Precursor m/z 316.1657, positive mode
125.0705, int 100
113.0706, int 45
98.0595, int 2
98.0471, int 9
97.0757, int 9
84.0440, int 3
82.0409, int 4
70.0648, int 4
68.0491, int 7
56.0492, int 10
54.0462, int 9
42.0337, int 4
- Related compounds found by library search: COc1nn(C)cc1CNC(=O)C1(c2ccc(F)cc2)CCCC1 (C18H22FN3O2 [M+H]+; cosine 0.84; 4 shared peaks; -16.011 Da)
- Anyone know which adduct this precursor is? [M+H]+
- Molecular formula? C17H21N3O3
- Key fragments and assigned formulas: 125.0705 C6H9N2O+, 113.0706 C5H9N2O+, 98.0471 C4H6N2O+, 97.0757 C5H9N2+, 54.0462 C4H6+
- Groups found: amide, alcohol, methoxy, benzene ring, pyrazole
- What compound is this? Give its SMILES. COc1nn(C)cc1CNC(=O)C1(c2ccccc2)CC(O)C1
- Instrument: Orbitrap ID-X
- Energy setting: 60% (normalized)
